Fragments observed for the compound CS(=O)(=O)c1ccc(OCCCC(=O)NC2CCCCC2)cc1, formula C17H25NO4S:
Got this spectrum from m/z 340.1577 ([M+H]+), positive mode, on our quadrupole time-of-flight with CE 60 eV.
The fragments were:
INTERMEDIATE: 78.047 [C6H6+], 83.086 [C6H11+], 91.055 [C7H7+], 105.070 [C8H9+], 107.050 [C7H7O+], 115.055 [C9H7+], 119.049 [C8H7O+], 133.065 [C9H9O+], 134.072 [C9H10O+], 173.029 [C7H9O3S+] | DOMINANT: 86.061 [C4H8NO+], 94.042 [C6H6O+]
